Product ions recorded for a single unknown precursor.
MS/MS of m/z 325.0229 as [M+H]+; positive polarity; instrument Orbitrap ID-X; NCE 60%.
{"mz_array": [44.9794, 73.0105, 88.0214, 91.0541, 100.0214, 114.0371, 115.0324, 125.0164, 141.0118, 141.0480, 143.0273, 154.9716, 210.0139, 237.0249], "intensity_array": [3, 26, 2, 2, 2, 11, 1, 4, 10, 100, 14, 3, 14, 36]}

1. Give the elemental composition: C14H13ClN2OS2
2. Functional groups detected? lactam, thioether, benzene ring, thiazole, aryl chloride
3. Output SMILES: c1(C2SC(C)C(=O)N2c2ncc(C)s2)ccc(Cl)cc1
